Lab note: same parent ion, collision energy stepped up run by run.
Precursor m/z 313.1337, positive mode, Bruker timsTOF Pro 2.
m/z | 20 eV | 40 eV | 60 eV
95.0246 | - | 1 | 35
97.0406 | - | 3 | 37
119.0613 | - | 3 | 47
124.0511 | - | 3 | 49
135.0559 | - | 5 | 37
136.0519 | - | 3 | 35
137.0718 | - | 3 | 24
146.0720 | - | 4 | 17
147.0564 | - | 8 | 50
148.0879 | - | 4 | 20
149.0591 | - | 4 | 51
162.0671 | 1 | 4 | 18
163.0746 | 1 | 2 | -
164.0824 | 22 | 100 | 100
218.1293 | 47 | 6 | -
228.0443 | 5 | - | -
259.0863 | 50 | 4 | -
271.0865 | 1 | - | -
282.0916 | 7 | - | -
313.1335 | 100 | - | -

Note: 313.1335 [C13H21N4O3S+] is the top peak at low CE, replaced by 164.0824 [C8H10N3O+] once the energy is high.
Precursor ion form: [M+H]+. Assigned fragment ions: 259.0863 C9H15N4O3S+; 218.1293 C12H16N3O+; 164.0824 C8H10N3O+; 162.0671 C8H8N3O+; 148.0879 C8H10N3+; 147.0564 C8H7N2O+; 146.0720 C8H8N3+; 137.0718 C7H9N2O+. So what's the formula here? C13H20N4O3S. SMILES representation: CNS(=O)(=O)C1CCN(c2nccnc2OC2CCC2)C1.
